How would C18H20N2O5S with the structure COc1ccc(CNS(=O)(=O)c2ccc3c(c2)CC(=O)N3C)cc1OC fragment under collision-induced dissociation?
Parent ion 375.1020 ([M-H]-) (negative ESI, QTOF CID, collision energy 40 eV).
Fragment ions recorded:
375.104 36
239.050 787
224.026 999
209.018 26
160.064 580
146.063 26
146.061 72
145.053 837
145.041 260
79.982 26
CCS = 183.1
